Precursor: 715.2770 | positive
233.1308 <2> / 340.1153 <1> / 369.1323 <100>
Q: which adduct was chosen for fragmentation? [2M+Na]+. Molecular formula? C20H18N4O2. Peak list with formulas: 369.1323 C20H18N4NaO2+. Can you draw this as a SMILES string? O=C(c1nc(C2CC2)n(-c2ccccc2)n1)N1CCOc2ccccc21. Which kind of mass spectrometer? Bruker timsTOF Pro 2. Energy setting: 60 eV. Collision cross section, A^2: 275.8.
